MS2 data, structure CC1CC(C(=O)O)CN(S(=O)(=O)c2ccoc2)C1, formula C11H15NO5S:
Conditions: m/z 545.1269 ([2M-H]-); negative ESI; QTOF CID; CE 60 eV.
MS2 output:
Major (over 30%): 228.070 | Moderate (5 to 30%): 130.980 160.054 | Minor (up to 5%): 81.021 160.045
